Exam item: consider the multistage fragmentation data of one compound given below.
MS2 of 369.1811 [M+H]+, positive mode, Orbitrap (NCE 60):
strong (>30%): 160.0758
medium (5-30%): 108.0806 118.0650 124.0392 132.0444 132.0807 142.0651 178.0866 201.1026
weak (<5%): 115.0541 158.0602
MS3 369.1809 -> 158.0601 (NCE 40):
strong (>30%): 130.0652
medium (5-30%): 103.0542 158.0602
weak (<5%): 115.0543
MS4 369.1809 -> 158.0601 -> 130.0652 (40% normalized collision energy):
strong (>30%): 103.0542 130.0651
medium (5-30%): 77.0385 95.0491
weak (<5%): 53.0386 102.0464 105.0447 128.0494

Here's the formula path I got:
C21H25N2O4+ -(C11H17NO3)-> C10H8NO+ -(CO)-> C9H8N+
State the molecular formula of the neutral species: C21H24N2O4
What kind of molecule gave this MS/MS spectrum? Organoheterocyclic compounds > Indolizidines
Name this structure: Mitraphylline
Identify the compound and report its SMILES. COC(=O)C1=COC(C)C2CN3CCC4(C(=O)Nc5ccccc54)C3CC12
Most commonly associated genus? Uncaria
